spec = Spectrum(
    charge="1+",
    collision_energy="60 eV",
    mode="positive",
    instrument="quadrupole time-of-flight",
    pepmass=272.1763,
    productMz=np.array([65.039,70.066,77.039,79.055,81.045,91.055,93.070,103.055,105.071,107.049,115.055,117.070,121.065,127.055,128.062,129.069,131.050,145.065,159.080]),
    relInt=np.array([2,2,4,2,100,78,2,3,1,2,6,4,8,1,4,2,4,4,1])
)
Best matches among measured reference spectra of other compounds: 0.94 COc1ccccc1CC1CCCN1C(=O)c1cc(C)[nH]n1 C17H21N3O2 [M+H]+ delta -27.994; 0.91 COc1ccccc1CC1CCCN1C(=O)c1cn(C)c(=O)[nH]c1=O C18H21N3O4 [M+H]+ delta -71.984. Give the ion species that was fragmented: [M+H]+. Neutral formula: C16H21N3O. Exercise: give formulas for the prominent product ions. 145.065 C10H9O+; 131.050 C9H7O+; 128.062 C10H8+; 121.065 C8H9O+; 117.070 C9H9+; 115.055 C9H7+; 91.055 C7H7+; 81.045 C4H5N2+. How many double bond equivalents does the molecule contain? 8. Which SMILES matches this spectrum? COc1ccccc1CC1CCCN1Cc1ccn[nH]1.
